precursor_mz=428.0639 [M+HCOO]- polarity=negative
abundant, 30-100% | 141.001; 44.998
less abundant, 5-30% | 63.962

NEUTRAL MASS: 383.0661
FORMULA: C17H18FNO4S2
PRECURSOR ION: C18H19FNO6S2-
FRAGMENTS: 63.962 O2S-
SMILES: C1C(S(=O)(=O)c2ccccc2)CCN1S(=O)(=O)Cc1cccc(F)c1
INSTRUMENT: Orbitrap ID-X
COLLISION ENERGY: 60% (normalized)
